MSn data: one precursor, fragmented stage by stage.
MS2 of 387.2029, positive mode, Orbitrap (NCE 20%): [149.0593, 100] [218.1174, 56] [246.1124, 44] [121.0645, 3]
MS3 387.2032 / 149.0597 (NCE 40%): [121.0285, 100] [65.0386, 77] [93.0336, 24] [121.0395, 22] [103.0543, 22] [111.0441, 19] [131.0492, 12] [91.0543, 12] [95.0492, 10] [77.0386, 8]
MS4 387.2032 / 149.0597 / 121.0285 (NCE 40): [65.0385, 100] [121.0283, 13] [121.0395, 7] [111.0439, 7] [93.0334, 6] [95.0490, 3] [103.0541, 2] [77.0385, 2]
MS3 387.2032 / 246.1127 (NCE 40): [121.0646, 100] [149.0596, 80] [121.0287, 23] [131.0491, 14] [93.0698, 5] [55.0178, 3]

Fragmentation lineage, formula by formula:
C20H27N4O4+, minus C11H18N4O2 gives C9H9O2+, minus C2H4 gives C7H5O2+
C20H27N4O4+, minus C6H11N3O gives C14H16NO3+
1. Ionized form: [M+H]+
2. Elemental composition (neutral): C20H26N4O4
3. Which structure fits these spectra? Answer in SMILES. CCOc1ccccc1C(=O)N1CCCC1C(=O)Nc1cnn(CCOC)c1
